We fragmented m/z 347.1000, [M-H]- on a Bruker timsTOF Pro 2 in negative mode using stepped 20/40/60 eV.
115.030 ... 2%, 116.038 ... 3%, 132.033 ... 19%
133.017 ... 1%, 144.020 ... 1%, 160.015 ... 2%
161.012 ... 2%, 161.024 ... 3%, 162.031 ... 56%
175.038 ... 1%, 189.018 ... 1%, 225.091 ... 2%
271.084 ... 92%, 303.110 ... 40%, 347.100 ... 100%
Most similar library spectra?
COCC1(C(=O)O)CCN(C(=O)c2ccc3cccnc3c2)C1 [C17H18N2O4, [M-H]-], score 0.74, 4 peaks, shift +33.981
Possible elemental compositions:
C15H16N4O6 (+0.8 ppm), C13H18F2N4O3S (+1.5 ppm), C20H22Cl2O (+7.2 ppm), C10H14F2N8O4 (-9.6 ppm); 100 CHNOPSFCl formulas within 10 ppm
What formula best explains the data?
C15H16N4O6
Which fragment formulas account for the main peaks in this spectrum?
303.110 C14H15N4O4-, 271.084 C13H11N4O3-, 162.031 C7H4N3O2-, 132.033 C7H4N2O-, 116.038 C7H4N2-
What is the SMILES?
COCC1(C(=O)O)CCN(C(=O)c2n[nH]c3ccc([N+](=O)[O-])cc23)C1
